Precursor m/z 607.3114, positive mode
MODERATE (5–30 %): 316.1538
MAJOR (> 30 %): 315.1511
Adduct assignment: [2M+Na]+
Elemental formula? C16H24N2OS
Which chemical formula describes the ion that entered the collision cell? C32H48N4NaO2S2+
MS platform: Bruker timsTOF Pro 2
CE: 40 eV
Collision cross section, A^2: 240.3
